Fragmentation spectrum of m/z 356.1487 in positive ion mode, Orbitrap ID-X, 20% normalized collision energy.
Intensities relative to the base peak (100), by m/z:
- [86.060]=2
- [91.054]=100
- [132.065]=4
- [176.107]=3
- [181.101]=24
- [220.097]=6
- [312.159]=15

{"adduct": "[M+H]+", "neutral_mass": "355.1420", "neutral_losses": "CO2 (carbon dioxide) to 312.159", "diagnostic_ions": "91.054 = benzyl/tropylium", "formula": "C20H21NO5", "rdbe": "11", "smiles": "O=C(OCc1ccccc1)C1CC(O)CN1C(=O)OCc1ccccc1"}
